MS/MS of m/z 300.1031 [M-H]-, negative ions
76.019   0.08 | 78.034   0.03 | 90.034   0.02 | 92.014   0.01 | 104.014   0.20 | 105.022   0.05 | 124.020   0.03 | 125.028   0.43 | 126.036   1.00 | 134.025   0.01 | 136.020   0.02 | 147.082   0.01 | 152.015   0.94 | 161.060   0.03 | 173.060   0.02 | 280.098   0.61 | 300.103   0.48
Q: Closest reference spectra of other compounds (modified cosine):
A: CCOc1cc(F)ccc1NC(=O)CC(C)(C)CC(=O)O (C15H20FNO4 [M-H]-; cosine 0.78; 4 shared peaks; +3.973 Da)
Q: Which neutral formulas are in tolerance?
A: C11H17FN5O2P (0.0 ppm), C14H21Cl2N3 (-2.9 ppm), C17H16FNO3 (-3.5 ppm), C15H15F4NO (+4.6 ppm), C9H17F2N3O6 (+6.1 ppm); 42 CHNOPSFCl formulas within 10 ppm
Q: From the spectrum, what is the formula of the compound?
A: C17H16FNO3
Q: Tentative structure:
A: Cc1cc2c(cc1C)C(C(=O)Nc1ccc(O)cc1F)CO2
Q: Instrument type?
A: Bruker timsTOF Pro 2
Q: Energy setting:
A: stepped 20/40/60 eV
Q: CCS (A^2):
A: 198.2
